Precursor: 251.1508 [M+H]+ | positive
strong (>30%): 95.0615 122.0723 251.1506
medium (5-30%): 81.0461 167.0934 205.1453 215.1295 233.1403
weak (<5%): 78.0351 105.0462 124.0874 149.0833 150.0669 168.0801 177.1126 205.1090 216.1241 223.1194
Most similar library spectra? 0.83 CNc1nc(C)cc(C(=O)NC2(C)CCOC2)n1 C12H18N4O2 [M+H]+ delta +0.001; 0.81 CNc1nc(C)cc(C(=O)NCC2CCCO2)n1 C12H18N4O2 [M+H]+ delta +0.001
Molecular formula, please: C12H18N4O2
Which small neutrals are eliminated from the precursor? H2O (water) to 233.1403
Connectivity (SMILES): CNc1nc(C)cc(C(=O)NCC2(O)CCC2)n1
Instrument: Bruker timsTOF Pro 2
Energy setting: 20/40/60 eV combined
CCS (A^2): 166.3
